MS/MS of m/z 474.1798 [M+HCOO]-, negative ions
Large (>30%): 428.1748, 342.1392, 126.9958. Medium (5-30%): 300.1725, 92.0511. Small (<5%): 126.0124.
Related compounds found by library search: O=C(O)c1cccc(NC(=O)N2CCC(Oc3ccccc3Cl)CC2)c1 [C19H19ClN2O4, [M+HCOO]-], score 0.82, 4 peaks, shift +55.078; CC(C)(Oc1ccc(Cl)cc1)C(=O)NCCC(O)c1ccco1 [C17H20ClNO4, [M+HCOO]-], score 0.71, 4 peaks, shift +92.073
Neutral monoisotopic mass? 429.1819
Which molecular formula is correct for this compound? C23H28ClN3O3
Candidate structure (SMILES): CC(C)(Oc1ccc(Cl)cc1)C(=O)NC1CCN(CC(=O)Nc2ccccc2)CC1
Name: 2-(4-chlorophenoxy)-2-methyl-N-{1-[(phenylcarbamoyl)methyl]piperidin-4-yl}propanamide
Which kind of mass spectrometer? Bruker timsTOF Pro 2
Energy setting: stepped 20/40/60 eV
CCS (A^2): 218.1
